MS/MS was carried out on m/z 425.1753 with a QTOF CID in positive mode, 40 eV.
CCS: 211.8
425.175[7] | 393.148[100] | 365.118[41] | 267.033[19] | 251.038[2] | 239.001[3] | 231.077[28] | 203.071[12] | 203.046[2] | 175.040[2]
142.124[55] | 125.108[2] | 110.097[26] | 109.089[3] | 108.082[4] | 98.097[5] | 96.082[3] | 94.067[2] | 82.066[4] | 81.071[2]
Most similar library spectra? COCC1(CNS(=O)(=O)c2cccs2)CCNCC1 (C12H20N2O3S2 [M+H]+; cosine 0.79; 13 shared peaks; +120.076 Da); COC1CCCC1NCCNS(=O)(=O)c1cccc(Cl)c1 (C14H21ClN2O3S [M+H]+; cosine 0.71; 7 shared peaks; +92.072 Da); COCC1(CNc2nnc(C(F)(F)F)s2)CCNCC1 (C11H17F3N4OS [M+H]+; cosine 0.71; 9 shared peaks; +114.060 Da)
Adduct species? [M+H]+
Formulas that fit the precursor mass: C14H30F2N2O8S (-2.5 ppm), C20H28N2O6S (+2.9 ppm), C18H30F2N2O3S2 (+3.4 ppm), C14H31Cl2FN4O5 (+5.8 ppm), C14H32ClF2N4O2PS (+9.4 ppm); 183 CHNOPSFCl formulas within 10 ppm
Molecular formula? C20H28N2O6S
Interpreted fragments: 393.148 C19H25N2O5S+, 365.118 C17H21N2O5S+, 267.033 C12H11O5S+, 142.124 C8H16NO+, 110.097 C7H12N+
Elucidated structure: CCOC(=O)c1oc2ccc(S(=O)(=O)NCC3(COC)CCNCC3)cc2c1C
